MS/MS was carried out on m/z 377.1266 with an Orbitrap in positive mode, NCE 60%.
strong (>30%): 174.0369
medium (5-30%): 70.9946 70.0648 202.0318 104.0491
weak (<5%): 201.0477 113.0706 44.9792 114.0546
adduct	[M+H]+
formula	C17H20N4O4S
smiles	NC(=O)NCCCC(NC(=O)Cc1csc(-c2ccccc2)n1)C(=O)O
